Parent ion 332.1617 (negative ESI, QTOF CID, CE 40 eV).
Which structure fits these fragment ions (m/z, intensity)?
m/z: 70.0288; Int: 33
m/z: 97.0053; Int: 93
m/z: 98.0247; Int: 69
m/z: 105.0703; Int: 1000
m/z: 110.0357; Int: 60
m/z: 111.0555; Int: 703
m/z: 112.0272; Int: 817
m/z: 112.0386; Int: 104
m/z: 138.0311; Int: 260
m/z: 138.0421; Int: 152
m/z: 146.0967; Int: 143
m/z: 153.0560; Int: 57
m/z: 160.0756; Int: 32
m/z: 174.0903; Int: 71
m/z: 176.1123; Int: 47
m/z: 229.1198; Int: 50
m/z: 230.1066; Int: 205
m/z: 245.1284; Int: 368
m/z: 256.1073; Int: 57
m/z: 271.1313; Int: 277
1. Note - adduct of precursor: [M+HCOO]-
2. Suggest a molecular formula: C16H21N3O2
3. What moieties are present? urea; benzene ring
4. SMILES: Cc1cc(C)cc(C(C)NC(=O)Nc2c(C)noc2C)c1
